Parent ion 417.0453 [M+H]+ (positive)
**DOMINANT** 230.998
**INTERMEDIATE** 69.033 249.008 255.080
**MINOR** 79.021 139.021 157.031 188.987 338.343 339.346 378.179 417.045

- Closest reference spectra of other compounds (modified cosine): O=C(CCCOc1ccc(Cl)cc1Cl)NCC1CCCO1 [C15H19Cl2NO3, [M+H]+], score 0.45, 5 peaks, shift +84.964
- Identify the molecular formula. C17H18Cl2N2O4S
- Which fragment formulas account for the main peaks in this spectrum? 255.080 C11H15N2O3S+; 230.998 C10H9Cl2O2+; 69.033 C4H5O+
- SMILES: Cc1ccc(S(=O)(=O)NNC(=O)CCCOc2ccc(Cl)cc2Cl)cc1
- Instrument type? Orbitrap ID-X
- Collision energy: NCE 15%
